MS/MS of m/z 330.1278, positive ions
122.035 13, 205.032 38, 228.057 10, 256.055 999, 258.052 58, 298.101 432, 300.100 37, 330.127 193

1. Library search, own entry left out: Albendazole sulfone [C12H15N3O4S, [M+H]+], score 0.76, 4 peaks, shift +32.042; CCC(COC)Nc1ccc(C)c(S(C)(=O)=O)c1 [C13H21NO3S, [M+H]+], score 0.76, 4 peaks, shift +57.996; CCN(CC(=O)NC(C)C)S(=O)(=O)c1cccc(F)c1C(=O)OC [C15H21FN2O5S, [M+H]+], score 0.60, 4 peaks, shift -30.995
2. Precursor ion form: [M+H]+
3. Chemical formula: C17H19N3O2S
4. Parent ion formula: C17H20N3O2S+
5. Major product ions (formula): 298.101 C16H16N3OS+, 256.055 C13H10N3OS+, 205.032 C11H9O2S+
6. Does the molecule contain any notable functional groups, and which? amide; methoxy; benzene ring; thiophene; pyrazole
7. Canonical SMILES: c1cccc2c(COC)c(C(=O)Nc3ccnn3C(C)C)sc12
8. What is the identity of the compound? 3-(methoxymethyl)-N-[1-(propan-2-yl)-1H-pyrazol-5-yl]-1-benzothiophene-2-carboxamide
9. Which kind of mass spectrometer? Bruker timsTOF Pro 2
10. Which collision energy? 20 eV
11. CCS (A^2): 176.6
